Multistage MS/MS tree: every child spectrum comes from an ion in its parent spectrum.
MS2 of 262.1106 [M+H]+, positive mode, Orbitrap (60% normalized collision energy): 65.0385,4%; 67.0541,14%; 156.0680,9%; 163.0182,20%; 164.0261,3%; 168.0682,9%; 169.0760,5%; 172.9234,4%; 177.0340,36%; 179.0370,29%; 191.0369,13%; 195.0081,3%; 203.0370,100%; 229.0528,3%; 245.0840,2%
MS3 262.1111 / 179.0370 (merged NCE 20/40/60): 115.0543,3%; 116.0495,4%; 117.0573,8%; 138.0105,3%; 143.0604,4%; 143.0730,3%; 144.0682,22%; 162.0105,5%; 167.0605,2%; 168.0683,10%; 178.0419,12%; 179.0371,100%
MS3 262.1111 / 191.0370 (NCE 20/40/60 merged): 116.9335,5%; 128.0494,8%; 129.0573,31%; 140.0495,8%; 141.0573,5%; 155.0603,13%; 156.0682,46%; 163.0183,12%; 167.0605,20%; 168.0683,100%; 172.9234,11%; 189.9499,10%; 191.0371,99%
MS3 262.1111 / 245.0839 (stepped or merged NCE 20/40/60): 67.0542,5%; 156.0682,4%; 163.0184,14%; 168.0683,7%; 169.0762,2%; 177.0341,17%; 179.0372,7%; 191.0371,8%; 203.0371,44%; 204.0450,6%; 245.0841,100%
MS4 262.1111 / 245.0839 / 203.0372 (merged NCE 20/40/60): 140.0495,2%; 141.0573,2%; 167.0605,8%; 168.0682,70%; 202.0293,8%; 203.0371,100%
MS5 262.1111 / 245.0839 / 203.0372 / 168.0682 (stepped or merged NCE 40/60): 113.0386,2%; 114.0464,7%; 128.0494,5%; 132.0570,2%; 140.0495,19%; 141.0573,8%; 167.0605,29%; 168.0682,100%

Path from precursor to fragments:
C14H17ClN3+, minus C5H9N gives C9H8ClN2+
C14H17ClN3+, minus C4H9N gives C10H8ClN2+
C14H17ClN3+, minus H3N gives C14H14ClN2+, minus C3H6 gives C11H8ClN2+, minus Cl gives C11H8N2+
Question: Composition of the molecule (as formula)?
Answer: C14H16ClN3
Question: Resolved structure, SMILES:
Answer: c1cc2c(NCC(N)C3CC3)ccnc2cc1Cl
